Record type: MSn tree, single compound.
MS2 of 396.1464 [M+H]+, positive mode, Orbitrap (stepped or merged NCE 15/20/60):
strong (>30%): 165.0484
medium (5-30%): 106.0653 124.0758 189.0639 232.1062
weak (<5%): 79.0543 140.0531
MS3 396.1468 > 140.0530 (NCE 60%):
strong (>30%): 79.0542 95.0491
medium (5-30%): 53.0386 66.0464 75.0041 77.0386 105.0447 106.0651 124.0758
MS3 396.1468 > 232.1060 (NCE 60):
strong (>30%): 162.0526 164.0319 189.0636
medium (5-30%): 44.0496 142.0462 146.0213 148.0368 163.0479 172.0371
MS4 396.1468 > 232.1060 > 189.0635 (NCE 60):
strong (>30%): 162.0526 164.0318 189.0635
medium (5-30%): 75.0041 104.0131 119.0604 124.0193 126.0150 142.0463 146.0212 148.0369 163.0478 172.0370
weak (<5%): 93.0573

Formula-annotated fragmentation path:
C18H21F3N5S+ -(C8H8N2S)-> C10H13F3N3+ -(C2H5N)-> C8H8F3N2+
1. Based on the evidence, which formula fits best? C18H20F3N5S
2. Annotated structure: Cc1cc(C)nc(NC(=S)N2CCN(c3ccc(C(F)(F)F)cn3)CC2)c1
